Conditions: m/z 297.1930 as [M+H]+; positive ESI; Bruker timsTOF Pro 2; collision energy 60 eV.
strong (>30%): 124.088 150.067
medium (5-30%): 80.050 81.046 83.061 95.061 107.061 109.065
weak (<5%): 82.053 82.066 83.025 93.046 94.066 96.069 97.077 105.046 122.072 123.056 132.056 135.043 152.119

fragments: 150.067 C7H8N3O+; 124.088 C6H10N3+; 80.050 C5H6N+
formula: C14H24N4O3
groups: alcohol; methoxy; urea; pyrazole
smiles: COCCC(CO)NC(=O)Nc1cc(C2CCC2)nn1C
